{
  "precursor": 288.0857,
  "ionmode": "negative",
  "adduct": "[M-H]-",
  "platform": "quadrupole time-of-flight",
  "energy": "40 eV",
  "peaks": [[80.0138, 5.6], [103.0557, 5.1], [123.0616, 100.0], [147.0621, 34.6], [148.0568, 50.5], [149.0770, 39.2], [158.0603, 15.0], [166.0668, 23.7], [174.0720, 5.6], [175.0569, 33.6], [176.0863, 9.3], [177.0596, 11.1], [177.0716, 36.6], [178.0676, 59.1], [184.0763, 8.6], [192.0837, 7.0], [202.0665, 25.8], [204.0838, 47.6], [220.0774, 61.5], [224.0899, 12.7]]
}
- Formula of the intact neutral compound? C13H14F3NO3
- SMILES: Cc1cc(C(=O)NC(CC(F)F)C(=O)O)cc(C)c1F
